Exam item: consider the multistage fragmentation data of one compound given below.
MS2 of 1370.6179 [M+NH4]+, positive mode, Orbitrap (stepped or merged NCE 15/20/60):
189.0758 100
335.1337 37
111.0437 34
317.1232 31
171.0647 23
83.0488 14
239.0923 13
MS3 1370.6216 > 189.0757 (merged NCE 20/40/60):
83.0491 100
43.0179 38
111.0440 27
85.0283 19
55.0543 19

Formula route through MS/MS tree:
C62H100NO32+ -(C54H87NO27)-> C8H13O5+
Molecular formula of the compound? C62H96O32
Candidate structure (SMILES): CC(=O)OC1C(C)OC(OC(=O)C23CCC4(C)C(=CCC5C6(C)CC(O)C(OC7OC(C(=O)O)C(O)C(O)C7O)C(C)(C(=O)O)C6CCC54C)C2CC(C)(C)CC3O)C(OC2OC(C)C(O)C(OC3OC(CO)C(O)C(O)C3O)C2O)C1OC1OC(CO)C(O)C(O)C1O
